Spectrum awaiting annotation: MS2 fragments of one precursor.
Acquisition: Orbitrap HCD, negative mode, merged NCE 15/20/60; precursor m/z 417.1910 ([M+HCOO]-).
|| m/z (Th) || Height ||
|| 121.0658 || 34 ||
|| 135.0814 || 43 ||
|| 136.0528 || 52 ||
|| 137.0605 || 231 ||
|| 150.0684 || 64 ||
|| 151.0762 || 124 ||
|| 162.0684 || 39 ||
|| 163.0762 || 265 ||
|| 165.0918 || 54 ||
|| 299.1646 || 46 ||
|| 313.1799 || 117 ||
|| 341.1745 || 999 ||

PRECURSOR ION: C23H29O7-
FORMULA: C22H28O5
CLASS: Lipids and lipid-like molecules > Steroids and steroid derivatives > Hydroxysteroids
GROUPS: ketone, alcohol, steroid-type tetracycle
SMILES: CC1CC2C3CCC4=CC(=O)C=CC4(C)C3C(=O)CC2(C)C1(O)C(=O)CO
NAME: meprednisone
